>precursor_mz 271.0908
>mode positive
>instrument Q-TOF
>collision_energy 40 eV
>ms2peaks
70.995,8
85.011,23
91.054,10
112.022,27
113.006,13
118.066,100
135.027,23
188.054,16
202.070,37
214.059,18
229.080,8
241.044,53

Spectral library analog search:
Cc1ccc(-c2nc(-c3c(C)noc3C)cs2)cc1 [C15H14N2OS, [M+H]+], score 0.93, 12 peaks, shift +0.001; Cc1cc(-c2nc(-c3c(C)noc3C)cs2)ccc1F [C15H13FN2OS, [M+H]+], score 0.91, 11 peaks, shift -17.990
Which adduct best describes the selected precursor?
[M+H]+
Which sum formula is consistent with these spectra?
C15H14N2OS
Enter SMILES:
Cc1cccc(-c2nc(-c3c(C)noc3C)cs2)c1
